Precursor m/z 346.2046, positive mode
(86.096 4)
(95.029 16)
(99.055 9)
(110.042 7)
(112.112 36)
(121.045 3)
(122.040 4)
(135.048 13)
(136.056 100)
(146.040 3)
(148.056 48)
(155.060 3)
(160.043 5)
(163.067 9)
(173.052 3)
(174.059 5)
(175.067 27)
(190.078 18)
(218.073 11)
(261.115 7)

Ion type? [M+H]+. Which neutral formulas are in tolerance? C18H24FN5O (+2.4 ppm), C18H27N5S (-4.0 ppm), C11H29FN5O4P (+9.3 ppm); 26 CHNOPSFCl formulas within 10 ppm. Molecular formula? C18H24FN5O. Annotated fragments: 261.115 C13H14FN4O+; 218.073 C11H9FN3O+; 190.078 C10H9FN3+; 175.067 C10H8FN2+; 163.067 C9H8FN2+; 112.112 C7H14N+; 99.055 C4H7N2O+; 95.029 C6H4F+. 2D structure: Cc1c(NC(=O)NCCN2CCC(C)C2)cnn1-c1ccc(F)cc1. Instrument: Bruker timsTOF Pro 2. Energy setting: 60 eV. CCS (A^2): 191.8.
